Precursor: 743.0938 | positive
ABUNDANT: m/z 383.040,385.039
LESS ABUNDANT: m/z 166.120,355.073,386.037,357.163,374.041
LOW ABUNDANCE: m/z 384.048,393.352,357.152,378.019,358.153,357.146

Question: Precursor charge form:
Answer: [2M+Na]+
Question: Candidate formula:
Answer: C14H21BrN2O2S
Question: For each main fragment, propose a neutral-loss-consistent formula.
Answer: 383.040 C14H21BrN2NaO2S+, 166.120 C8H17NNaO+
Question: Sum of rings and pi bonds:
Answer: 5
Question: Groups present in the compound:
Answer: alcohol, urea, thiophene, aryl bromide
Question: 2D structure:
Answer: CN(CC1CCCCC1O)C(=O)NCc1ccc(Br)s1
Question: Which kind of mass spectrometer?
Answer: Bruker timsTOF Pro 2
Question: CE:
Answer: 40 eV
Question: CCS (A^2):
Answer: 243.1
